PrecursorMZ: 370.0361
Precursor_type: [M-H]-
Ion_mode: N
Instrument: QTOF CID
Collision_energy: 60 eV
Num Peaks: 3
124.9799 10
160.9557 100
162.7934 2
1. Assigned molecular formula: C15H15Cl2N3O4
2. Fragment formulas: 160.9557 C6H3Cl2O-, 124.9799 C6H2ClO-
3. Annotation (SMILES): Cc1noc(C2COCCN2C(=O)COc2cc(Cl)ccc2Cl)n1
4. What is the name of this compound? 2-(2,5-dichlorophenoxy)-1-[3-(3-methyl-1,2,4-oxadiazol-5-yl)morpholin-4-yl]ethan-1-one
